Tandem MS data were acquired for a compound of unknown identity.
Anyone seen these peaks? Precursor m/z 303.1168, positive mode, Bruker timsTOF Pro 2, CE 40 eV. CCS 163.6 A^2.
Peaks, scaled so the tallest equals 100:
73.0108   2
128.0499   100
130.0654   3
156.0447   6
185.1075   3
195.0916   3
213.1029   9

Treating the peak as [M+H]+ leaves a neutral of 303.1168 - 1.0073 = 302.1095 Da.
Taking C16H18N2O2S from the 49 candidates at 10 ppm (+2.1 ppm error, RDBE 9).
Subformula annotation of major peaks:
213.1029 C13H13N2O+, loss of C3H6OS
195.0916 C13H11N2+, loss of C3H8O2S
156.0447 C10H6NO+, loss of C6H13NOS
128.0499 C9H6N+, loss of C7H13NO2S
These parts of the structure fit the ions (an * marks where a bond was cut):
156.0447 *C(=O)c1nccc2ccccc12
128.0499 *c1nccc2ccccc12
Best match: CC1CN(C(=O)c2nccc3ccccc23)CC(C)S1=O [C16H18N2O2S]
